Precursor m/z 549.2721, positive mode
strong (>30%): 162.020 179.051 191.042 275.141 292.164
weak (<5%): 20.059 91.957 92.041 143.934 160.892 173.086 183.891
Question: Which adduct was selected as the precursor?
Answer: [2M+H]+
Question: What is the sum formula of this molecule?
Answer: C15H18N2O3
Question: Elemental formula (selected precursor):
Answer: C30H37N4O6+
Question: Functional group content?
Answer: amide, benzene ring
Question: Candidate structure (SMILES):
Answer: CC(C)C1(CNC(=O)c2cccc3oc(=O)[nH]c23)CC1
Question: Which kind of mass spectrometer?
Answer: Bruker timsTOF Pro 2
Question: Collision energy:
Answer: stepped 20/40/60 eV
Question: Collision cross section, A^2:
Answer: 244.6
